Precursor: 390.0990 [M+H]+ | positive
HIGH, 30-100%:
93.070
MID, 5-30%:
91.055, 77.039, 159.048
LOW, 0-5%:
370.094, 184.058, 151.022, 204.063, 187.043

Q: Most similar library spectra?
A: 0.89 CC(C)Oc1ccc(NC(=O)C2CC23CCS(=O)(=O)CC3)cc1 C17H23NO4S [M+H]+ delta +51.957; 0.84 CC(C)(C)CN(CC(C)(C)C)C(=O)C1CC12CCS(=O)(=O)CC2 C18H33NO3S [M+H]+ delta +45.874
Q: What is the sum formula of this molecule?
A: C17H18F3NO4S
Q: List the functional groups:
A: amide, sulfone, benzene ring, trifluoromethyl
Q: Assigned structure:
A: O=C(C1CC12CCS(=O)(=O)CC2)N1CCOc2ccc(C(F)(F)F)cc21
Q: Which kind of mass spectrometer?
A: Bruker timsTOF Pro 2
Q: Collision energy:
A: 40 eV
Q: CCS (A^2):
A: 180.9
